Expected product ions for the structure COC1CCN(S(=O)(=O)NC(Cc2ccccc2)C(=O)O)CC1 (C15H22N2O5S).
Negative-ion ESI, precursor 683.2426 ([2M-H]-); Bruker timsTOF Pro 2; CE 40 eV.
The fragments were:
- ABUNDANT [>30%]: 226.019 [C9H8NO4S-], 118.067 [C8H8N-], 341.118 [C15H21N2O5S-]
- LESS ABUNDANT [5-30%]: 182.028 [C8H8NO2S-], 198.023 [C8H8NO3S-]
- LOW ABUNDANCE [<5%]: 227.018
CCS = 247.0
